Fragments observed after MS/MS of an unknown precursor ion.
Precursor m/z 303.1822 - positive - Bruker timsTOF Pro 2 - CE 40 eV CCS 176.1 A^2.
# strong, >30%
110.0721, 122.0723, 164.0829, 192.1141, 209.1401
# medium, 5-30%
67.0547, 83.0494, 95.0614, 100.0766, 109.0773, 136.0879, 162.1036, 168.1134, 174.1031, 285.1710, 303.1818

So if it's [M+H]+, the molecule itself is 303.1822 - 1.0073 = 302.1749 Da.
With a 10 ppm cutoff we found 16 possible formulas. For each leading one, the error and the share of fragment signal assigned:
C9H22N10S -0.1 ppm, 89%
C16H22N4O2 +2.1 ppm, 100%
C14H27N2O3P -3.3 ppm, 93%
C9H19FN10O +7.2 ppm, 100%
Tied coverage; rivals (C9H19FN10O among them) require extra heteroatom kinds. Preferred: C16H22N4O2, +2.1 ppm, RDBE 8.
So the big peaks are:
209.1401 C10H17N4O+, loss of C6H6O
192.1141 C10H14N3O+, loss of C6H9NO
164.0829 C8H10N3O+, loss of C8H13NO
122.0723 C6H8N3+, loss of C10H15NO2
110.0721 C5H8N3+, loss of C11H15NO2
Substructure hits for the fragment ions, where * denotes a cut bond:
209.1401 *NC1CCOCC1Nc1ccnc(C)n1
192.1141 *C1CCOCC1Nc1ccnc(C)n1
164.0829 *COCC(*)Nc1ccnc(C)n1
122.0723 *C(*)Nc1ccnc(C)n1
Structure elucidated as Cc1nccc(NC2COCCC2NC(=O)C2CC=CC2)n1; its formula is C16H22N4O2.
